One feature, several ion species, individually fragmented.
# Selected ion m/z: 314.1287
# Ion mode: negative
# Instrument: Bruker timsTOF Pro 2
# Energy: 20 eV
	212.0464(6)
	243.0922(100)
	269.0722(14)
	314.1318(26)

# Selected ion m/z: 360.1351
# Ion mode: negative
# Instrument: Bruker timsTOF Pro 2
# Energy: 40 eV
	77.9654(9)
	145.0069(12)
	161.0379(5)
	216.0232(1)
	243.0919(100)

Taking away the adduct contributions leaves 315.1360 from 314.1287 as [M-H]-; 315.1369 from 360.1351 as [M+HCOO]-.
- what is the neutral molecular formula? C12H21N5O3S
- For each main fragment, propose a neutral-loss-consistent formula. from the [M-H]- precursor, 269.0722 C10H13N4O3S-; 243.0922 C9H15N4O2S-
- Proper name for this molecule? 3-ethyl-1-{1-[(1-methyl-1H-pyrazol-4-yl)sulfonyl]piperidin-4-yl}urea
- Molecular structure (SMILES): O=C(NCC)NC1CCN(S(=O)(=O)c2cnn(C)c2)CC1
